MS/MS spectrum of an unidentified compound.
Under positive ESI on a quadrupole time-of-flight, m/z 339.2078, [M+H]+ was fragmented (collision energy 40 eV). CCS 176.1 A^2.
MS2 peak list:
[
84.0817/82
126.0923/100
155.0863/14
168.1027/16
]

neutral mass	338.1994
precursor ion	C21H27N2O2+
fragments	168.1027 C9H14NO2+; 155.0863 C12H11+; 126.0923 C7H12NO+; 84.0817 C5H10N+
diagnostic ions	84.0817 = tetrahydropyridinium (piperidine type)
formula	C21H26N2O2
rdbe	10
groups	amide, benzene ring, piperidine
smiles	CC(=O)N1CCCCC1CC(=O)NCCc1cccc2ccccc12
